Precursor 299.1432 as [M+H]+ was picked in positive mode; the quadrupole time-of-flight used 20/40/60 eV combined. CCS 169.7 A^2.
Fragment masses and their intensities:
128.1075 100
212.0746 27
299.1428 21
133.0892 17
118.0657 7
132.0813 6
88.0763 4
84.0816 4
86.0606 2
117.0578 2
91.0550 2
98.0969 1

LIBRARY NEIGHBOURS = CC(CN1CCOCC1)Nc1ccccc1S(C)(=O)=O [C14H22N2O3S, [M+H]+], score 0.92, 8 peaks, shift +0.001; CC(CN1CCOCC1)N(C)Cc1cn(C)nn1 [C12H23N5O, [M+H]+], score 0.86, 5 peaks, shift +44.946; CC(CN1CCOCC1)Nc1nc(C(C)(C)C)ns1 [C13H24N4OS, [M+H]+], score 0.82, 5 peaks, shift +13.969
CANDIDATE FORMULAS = C22H18O (+0.5 ppm), C12H16F2N6O (+1.9 ppm), C14H22N2O3S (+2.7 ppm), C13H27ClO3S (-3.4 ppm), C10H22N2O8 (-5.7 ppm); 30 CHNOPSFCl formulas within 10 ppm
FORMULA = C14H22N2O3S
GROUPS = sulfone, tertiary amine, aniline nitrogen, benzene ring, morpholine
SMILES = CC(CN1CCOCC1)Nc1ccc(S(C)(=O)=O)cc1
